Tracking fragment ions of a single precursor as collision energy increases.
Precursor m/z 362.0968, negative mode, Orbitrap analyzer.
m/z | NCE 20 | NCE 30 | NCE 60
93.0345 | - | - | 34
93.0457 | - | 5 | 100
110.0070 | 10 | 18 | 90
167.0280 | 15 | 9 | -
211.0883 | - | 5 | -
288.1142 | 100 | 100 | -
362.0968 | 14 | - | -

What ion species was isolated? [M-H]-
Candidate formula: C20H17N3O2S
Enter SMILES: O=C(CSc1ccccn1)NN=Cc1cccc(Oc2ccccc2)c1
